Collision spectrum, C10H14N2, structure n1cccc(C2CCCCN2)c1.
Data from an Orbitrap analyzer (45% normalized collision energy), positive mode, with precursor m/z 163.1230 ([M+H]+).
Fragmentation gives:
over 30% at m/z 92.049 94.065 117.057 118.065 130.065 131.073 146.096.
5 to 30% at m/z 65.038 80.049 91.054 93.057 106.065 120.081 134.096 144.081 163.123.
up to 5% at m/z 70.065 129.070 132.081.
